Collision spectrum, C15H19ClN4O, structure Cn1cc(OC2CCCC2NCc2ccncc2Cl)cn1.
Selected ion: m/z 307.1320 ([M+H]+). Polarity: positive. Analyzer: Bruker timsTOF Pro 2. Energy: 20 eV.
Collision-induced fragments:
peaks = [(209.0849, 100), (307.1328, 48), (143.0377, 8), (165.1028, 5), (126.0113, 4)]
CCS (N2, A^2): 172.6
